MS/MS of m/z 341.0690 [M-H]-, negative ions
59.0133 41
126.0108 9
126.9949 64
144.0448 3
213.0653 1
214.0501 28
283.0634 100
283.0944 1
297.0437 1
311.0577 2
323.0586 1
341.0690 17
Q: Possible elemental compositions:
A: C9H16F5N2O4P (-1.5 ppm), C17H15N2O4P (-2.0 ppm), C18H15ClN2O3 (-2.5 ppm), C10H20FN4O2PS2 (+3.9 ppm); 52 CHNOPSFCl formulas within 5 ppm
Q: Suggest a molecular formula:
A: C18H15ClN2O3
Q: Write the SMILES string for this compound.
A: O=C(COc1ccc(Cl)cc1)NCc1cncc(-c2ccco2)c1
Q: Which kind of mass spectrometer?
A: Orbitrap ID-X
Q: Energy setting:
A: 20% (normalized)
